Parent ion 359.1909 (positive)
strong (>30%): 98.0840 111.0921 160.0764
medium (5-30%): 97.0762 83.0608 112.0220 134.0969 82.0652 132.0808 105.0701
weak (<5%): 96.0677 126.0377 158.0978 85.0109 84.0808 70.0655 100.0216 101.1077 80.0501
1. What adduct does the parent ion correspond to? [M+H]+
2. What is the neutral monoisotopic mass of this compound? 358.1827
3. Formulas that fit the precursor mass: C17H33Cl2FO2 (-1.5 ppm), C19H26N4OS (+2.5 ppm), C14H31ClN2O6 (-9.6 ppm); 54 CHNOPSFCl formulas within 10 ppm
4. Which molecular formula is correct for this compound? C19H26N4OS
5. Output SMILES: C1CN(CC(=O)Nc2cccc(C)c2C)CCN1Cc1ncc(C)s1
6. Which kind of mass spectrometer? Bruker timsTOF Pro 2
7. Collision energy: 60 eV
8. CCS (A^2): 192.1
